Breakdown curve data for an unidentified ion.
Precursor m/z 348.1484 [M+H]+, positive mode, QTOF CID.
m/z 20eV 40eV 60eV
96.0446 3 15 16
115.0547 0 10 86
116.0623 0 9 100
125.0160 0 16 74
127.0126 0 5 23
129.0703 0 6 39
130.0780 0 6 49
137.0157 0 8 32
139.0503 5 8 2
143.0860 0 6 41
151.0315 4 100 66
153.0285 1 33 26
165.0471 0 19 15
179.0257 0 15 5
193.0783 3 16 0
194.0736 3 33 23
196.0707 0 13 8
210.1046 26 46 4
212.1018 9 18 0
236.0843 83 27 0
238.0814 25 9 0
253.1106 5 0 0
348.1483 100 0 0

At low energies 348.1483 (C18H23ClN3O2+) dominates the spectrum; 116.0623 (C9H8+) does so at high energies.
{"fragments": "236.0843 C13H15ClNO+; 210.1046 C12H17ClN+; 194.0736 C11H13ClN+; 193.0783 C12H14Cl+; 165.0471 C10H10Cl+; 151.0315 C9H8Cl+; 143.0860 C11H11+; 137.0157 C8H6Cl+", "formula": "C18H22ClN3O2", "smiles": "Cc1cc(CNC(=O)N2CCC(C)(c3ccc(Cl)cc3)CC2)on1"}
